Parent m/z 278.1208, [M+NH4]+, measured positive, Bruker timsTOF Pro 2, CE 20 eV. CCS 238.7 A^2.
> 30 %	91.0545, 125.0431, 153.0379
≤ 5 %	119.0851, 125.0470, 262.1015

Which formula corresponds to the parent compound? C15H16O2S. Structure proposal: Cc1ccc(S(=O)(=O)Cc2ccccc2)c(C)c1. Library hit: 2,4-dimethyl-1-phenylmethanesulfonylbenzene.
